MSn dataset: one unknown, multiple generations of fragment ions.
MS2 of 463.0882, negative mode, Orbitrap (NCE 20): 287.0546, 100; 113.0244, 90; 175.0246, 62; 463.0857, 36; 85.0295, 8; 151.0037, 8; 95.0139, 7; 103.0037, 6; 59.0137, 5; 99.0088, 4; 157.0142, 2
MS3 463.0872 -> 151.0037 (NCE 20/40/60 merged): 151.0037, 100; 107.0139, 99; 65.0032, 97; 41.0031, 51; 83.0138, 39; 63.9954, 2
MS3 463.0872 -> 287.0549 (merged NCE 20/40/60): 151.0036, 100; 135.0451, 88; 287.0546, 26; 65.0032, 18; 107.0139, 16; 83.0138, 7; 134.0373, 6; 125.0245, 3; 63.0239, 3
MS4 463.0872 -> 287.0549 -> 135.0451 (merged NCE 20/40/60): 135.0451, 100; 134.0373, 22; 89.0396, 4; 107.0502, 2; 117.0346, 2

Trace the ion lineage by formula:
C21H19O12- -(C14H16O8)-> C7H3O4-
C21H19O12- -(C6H8O6)-> C15H11O6- -(C7H4O4)-> C8H7O2-
{"adduct": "[M-H]-", "formula": "C21H20O12", "np_class": "Shikimates and Phenylpropanoids > Flavonoids > Flavanones", "name": "Eriodictyol 7-O-glucuronide", "smiles": "c1cc(C2CC(=O)c3c(O)cc(OC4OC(C(=O)O)C(O)C(O)C4O)cc3O2)cc(O)c1O"}
